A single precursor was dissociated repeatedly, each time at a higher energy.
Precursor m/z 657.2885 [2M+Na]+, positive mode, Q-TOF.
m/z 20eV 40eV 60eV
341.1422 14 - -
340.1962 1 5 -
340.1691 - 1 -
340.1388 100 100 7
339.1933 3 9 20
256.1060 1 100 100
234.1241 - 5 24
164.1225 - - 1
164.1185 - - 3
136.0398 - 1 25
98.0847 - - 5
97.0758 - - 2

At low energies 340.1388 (C15H19N5NaO3+) dominates the spectrum; 256.1060 (C12H15N3NaO2+) does so at high energies.
{"formula": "C15H19N5O3", "smiles": "COc1ncccc1C(=O)N1CCN(C)C(c2nc(C)no2)C1"}
